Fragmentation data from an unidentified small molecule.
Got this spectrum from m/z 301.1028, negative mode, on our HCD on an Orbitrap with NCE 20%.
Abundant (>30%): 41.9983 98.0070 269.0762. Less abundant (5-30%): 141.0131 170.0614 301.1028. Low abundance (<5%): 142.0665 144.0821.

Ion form [M-H]-; neutral M computed as 301.1028 + 1.0073 = 302.1101.
A 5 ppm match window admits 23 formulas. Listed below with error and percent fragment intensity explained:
C13H19FN2O3S +0.1 ppm, 74%
C8H20ClFN6OS +2.9 ppm, 98%
C7H20FN6O2PS +3.5 ppm, 100%
C10H20F2N2O4S -3.7 ppm, 69%
C16H18N2O2S +3.9 ppm, 100%
Result: C16H18N2O2S (+3.9 ppm, RDBE 9). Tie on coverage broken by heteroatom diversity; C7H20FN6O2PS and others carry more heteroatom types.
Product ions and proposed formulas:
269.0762 C15H13N2OS-, loss of methanol (CH4O)
170.0614 C11H8NO-, loss of C5H9NOS
141.0131 C5H5N2OS-, loss of C11H12O
98.0070 C4H4NS-, loss of C12H13NO2
41.9983 CNO-, loss of C15H17NOS; cyanate
Explained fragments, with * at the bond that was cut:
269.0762 *C1(CNC(=O)Nc2cccs2)Cc2ccccc2C1
170.0614 *C(=O)NCC1(*)Cc2ccccc2C1
141.0131 *NC(=O)Nc1cccs1
98.0070 *Nc1cccs1
This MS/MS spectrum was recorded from COC1(CNC(=O)Nc2cccs2)Cc2ccccc2C1, which has the formula C16H18N2O2S.
